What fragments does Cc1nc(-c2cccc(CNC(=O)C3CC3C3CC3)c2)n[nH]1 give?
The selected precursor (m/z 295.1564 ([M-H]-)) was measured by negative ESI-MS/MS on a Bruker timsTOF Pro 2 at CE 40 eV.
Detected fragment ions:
DOMINANT (>30%):
185.0837; 213.0793
INTERMEDIATE (5-30%):
158.0727; 187.0966; 196.0774; 241.1089
Ion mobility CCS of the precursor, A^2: 186.9
